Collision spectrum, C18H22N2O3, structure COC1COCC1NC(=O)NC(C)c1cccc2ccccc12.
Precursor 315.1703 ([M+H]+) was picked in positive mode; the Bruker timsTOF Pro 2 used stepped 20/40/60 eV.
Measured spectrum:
s >30%: 118.087	155.086. m 5-30%: 115.055	127.055	128.062	129.070	153.070	154.077.
